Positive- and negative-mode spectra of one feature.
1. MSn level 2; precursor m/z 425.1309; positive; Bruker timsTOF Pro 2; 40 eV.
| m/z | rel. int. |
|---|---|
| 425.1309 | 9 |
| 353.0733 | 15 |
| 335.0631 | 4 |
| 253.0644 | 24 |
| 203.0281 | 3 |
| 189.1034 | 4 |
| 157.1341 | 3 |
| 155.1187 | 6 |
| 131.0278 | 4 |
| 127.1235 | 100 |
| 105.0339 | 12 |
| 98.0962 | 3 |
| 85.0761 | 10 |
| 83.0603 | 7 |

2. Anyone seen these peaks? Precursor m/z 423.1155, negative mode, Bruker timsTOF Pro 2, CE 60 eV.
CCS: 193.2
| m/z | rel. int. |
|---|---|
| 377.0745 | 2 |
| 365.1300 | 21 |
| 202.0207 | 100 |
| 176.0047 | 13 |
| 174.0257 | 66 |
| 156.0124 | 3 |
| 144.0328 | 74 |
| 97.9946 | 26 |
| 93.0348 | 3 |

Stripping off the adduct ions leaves 424.1236 from 425.1309 as [M+H]+, 424.1228 from 423.1155 as [M-H]-.
Formula: C18H24N4O4S2
Fragments: from the [M+H]+ precursor, 353.0733 C14H17N4O3S2+, 253.0644 C11H13N2O3S+, 127.1235 C7H15N2+, 105.0339 C7H5O+, 85.0761 C4H9N2+
Smiles: c1(NC(=O)c2ccc(S(=O)(=O)N3CCN(C(CC)CO)CC3)cc2)nccs1
